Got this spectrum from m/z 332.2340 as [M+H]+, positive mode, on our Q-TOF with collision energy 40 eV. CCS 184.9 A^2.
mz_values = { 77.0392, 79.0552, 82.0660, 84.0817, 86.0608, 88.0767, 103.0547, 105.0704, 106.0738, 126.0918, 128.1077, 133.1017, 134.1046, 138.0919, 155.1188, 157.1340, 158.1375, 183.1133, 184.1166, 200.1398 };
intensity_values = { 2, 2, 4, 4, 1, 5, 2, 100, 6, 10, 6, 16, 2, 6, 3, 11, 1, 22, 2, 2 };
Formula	C19H29N3O2
Smiles	CCC(NC(=O)N1CCC2OCCN(C)C2C1)c1ccc(C)cc1
